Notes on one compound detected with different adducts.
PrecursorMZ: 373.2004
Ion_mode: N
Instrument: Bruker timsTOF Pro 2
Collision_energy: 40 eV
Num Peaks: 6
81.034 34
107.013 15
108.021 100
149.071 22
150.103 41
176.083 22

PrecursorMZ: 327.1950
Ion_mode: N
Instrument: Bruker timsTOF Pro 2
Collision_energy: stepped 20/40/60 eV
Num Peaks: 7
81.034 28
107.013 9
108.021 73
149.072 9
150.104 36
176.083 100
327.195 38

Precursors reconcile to 328.2022 from 373.2004 as [M+HCOO]-, 328.2023 from 327.1950 as [M-H]-.
FORMULA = C17H24N6O
FRAGMENTS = from the [M-H]- precursor, 176.083 C9H10N3O-, 150.104 C8H12N3-, 149.072 C8H9N2O-, 108.021 C4H2N3O-, 107.013 C4HN3O-
SMILES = CC(C1CC1)n1cc(NC(=O)Nc2cnn(C3CCCC3)c2)cn1
